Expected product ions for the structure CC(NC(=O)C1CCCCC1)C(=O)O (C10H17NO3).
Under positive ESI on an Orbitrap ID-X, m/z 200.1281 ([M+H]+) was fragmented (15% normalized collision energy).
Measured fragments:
83.0852 100
90.0546 31
111.0801 15
200.1281 11
44.0493 7
55.0540 3
